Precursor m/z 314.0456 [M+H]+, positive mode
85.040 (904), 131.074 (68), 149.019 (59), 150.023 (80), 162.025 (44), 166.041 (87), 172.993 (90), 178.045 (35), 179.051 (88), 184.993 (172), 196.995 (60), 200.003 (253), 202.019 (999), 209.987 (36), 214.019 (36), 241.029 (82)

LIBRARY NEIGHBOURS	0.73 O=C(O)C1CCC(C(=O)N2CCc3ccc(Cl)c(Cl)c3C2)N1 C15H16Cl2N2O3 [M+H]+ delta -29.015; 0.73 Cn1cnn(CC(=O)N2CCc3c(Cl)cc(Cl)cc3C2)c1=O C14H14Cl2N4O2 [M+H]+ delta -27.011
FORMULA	C13H13Cl2N3O2
FRAGMENTS	241.029 C11H11Cl2N2+; 202.019 C9H10Cl2N+; 200.003 C9H8Cl2N+; 184.993 C9H7Cl2+; 172.993 C8H7Cl2+; 150.023 C9H7Cl+; 131.074 C9H9N+; 85.040 C3H5N2O+
SMILES	O=C1NCC(C(=O)N2CCc3c(ccc(Cl)c3Cl)C2)N1
INSTRUMENT	Bruker timsTOF Pro 2
COLLISION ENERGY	40 eV
CCS	174.2
